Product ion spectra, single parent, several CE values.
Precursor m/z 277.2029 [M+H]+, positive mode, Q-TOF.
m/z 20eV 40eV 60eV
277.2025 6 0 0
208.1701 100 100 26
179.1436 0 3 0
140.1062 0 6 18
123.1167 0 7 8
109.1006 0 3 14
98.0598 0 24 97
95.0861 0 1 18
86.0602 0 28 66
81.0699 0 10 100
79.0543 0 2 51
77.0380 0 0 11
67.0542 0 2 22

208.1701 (C13H22NO+) is most intense at low collision energy but is overtaken by 81.0699 (C6H9+) at high collision energy.
FRAGMENTS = 208.1701 C13H22NO+, 140.1062 C8H14NO+, 109.1006 C8H13+, 98.0598 C5H8NO+, 95.0861 C7H11+, 86.0602 C4H8NO+, 81.0699 C6H9+, 79.0543 C6H7+
FORMULA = C15H24N4O
SMILES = CC1(C)CN(C(=O)CCCn2cncn2)C2CCCC21
